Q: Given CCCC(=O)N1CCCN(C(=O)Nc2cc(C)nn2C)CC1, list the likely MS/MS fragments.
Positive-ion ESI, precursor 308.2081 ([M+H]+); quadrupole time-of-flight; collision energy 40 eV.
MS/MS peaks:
#m/z, norm. int., Annotation
101.1077, 17, C5H13N2+
110.0714, 3, C5H8N3+
127.0868, 2, C6H11N2O+
128.1075, 5, C7H14NO+
138.0670, 100, C6H8N3O+
171.1502, 2, C9H19N2O+
Ion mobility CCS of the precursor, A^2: 170.5
